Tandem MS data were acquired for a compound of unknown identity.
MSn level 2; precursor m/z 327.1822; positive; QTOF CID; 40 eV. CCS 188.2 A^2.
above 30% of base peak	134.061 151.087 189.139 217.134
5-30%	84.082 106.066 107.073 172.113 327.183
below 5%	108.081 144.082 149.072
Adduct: [M+H]+
Precursor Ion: C18H23N4O2+
Formula: C18H22N4O2
Rdbe: 10
Groups: amide; pyridine
Smiles: C(=O)(NC1(c2noc(C3CC3)n2)CCCC1)c1ccncc1CC
Name: N-[1-(5-cyclopropyl-1,2,4-oxadiazol-3-yl)cyclopentyl]-3-ethylpyridine-4-carboxamide
